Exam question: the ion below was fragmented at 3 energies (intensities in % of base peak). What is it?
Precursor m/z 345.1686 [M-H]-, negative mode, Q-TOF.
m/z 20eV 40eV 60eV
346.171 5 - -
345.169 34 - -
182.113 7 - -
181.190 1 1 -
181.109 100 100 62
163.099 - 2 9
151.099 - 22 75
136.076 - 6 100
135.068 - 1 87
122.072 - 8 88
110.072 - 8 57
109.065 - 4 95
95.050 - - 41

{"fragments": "181.109 C8H13N4O-, 151.099 C7H11N4-, 135.068 C6H7N4-, 122.072 C6H8N3-, 110.072 C5H8N3-, 95.050 C6H7O-", "formula": "C16H22N6O3", "smiles": "CCc1n[nH]c(C2CN(C(=O)CCc3nc(C4CC4)no3)CCO2)n1", "name": "3-(3-cyclopropyl-1,2,4-oxadiazol-5-yl)-1-[2-(3-ethyl-1H-1,2,4-triazol-5-yl)morpholin-4-yl]propan-1-one"}
